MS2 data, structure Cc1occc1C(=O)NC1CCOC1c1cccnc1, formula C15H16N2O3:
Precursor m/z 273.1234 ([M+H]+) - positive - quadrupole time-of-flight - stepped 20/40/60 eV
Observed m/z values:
strong (>30%): 109.029 [C6H5O2+] 148.076 [C9H10NO+] 273.124 [C15H17N2O3+]
medium (5-30%): 80.050 [C5H6N+] 130.066 [C9H8N+] 131.050 [C9H7O+] 147.092 [C9H11N2+]
weak (<5%): 77.039 [C6H5+] 79.042 [C5H5N+] 92.050 [C6H6N+] 93.057 [C6H7N+] 103.055 [C8H7+] 108.045 [C6H6NO+] 110.060 [C6H8NO+] 118.065 [C8H8N+] 120.081 [C8H10N+] 121.065 [C8H9O+]
CCS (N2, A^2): 165.9
